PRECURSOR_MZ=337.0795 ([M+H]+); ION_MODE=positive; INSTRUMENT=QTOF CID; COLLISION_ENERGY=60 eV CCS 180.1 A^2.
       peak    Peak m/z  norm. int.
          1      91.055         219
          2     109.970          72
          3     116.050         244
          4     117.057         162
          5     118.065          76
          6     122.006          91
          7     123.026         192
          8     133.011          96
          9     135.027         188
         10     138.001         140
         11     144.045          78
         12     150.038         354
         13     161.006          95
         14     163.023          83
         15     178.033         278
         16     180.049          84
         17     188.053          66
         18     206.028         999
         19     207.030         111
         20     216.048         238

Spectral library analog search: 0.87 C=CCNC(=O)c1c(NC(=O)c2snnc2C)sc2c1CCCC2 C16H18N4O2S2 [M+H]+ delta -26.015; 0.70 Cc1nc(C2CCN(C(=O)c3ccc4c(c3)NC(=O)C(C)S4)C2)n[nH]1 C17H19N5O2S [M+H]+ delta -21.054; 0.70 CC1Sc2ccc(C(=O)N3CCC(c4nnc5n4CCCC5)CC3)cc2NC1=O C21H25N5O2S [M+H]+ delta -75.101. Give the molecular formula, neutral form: C14H16N4O2S2. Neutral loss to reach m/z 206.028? C4H9N3S. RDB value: 9. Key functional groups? amide, thiophene. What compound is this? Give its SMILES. CNC(=O)c1c(NC(=O)c2snnc2C)sc2c1CCCC2.
